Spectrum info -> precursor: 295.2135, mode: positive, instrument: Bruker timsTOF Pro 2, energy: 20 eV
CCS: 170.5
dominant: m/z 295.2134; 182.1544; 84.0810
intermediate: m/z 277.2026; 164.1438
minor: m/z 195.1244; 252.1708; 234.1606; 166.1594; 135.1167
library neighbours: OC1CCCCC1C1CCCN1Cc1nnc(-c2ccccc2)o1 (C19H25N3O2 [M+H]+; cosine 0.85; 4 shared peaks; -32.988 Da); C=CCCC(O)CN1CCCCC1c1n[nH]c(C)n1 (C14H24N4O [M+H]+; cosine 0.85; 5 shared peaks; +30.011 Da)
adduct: [M+H]+
neutral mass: 294.2056
candidate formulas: C15H26N4O2 (+2.2 ppm), C13H31N2O3P (-3.4 ppm), C10H27ClN8 (+5.1 ppm), C8H23FN10O (+7.4 ppm); 9 CHNOPSFCl formulas within 10 ppm
formula: C15H26N4O2
fragments: 277.2026 C15H25N4O+; 195.1244 C9H15N4O+; 182.1544 C11H20NO+; 164.1438 C11H18N+; 84.0810 C5H10N+
groups: alcohol, tertiary amine, pyrrolidine
smiles: CN(C)c1noc(CN2CCCC2C2CCCCC2O)n1
